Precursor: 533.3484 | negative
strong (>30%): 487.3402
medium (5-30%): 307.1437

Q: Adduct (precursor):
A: [M+HCOO]-
Q: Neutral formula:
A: C30H48O5
Q: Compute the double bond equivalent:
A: 7
Q: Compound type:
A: Lipids and lipid-like molecules > Prenol lipids > Triterpenoids
Q: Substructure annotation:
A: carboxylic acid, alcohol
Q: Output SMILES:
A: CC1CCC2(C(=O)O)CCC3(C)C(=CCC4C5(C)CC(O)C(O)C(C)(CO)C5CCC43C)C2C1C
Q: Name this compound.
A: Asiatic acid
Q: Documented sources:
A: Centella asiatica, Shorea robusta, Actinidia chinensis, Terminalia catappa and others
Q: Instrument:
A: Orbitrap ID-X
Q: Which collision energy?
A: NCE 20%
